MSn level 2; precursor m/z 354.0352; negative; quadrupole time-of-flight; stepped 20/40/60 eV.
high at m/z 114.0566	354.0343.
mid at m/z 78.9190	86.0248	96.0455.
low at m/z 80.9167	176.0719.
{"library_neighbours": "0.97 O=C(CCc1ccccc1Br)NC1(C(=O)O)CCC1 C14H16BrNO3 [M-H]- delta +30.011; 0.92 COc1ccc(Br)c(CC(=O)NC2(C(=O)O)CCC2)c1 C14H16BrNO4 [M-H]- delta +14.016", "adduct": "[M-H]-", "neutral_mass": "355.0419", "formula": "C15H18BrNO4", "fragments": "114.0566 C5H8NO2-, 96.0455 C5H6NO-, 86.0248 C3H4NO2-, 78.9190 Br-", "smiles": "C(CC(=O)NC1(C(=O)O)CCC1)c1ccc(OC)c(Br)c1"}
